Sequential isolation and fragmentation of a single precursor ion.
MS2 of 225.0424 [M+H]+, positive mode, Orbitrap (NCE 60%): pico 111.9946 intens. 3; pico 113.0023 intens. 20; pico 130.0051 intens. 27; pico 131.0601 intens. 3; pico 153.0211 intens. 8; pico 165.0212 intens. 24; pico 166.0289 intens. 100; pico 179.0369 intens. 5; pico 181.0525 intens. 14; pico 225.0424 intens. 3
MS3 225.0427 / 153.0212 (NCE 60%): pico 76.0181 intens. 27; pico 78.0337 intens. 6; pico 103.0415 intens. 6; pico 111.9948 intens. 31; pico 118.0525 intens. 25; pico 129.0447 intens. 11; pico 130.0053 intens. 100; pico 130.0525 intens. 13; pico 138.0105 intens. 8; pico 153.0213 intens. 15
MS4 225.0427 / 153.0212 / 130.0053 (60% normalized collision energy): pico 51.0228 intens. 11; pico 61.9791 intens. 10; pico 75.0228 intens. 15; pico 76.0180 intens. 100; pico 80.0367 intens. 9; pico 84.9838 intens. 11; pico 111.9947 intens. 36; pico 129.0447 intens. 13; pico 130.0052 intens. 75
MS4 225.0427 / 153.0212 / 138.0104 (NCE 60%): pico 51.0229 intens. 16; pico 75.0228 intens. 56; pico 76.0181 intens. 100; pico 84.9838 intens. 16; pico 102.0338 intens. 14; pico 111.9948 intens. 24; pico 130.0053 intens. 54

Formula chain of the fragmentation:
C10H10ClN2O2+, minus C3H4O2 gives C7H6ClN2+, minus HN gives C7H5ClN+
- Formula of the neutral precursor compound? C10H9ClN2O2
- Best-matching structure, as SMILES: CCc1nc2ccc(Cl)cn2c1C(=O)O
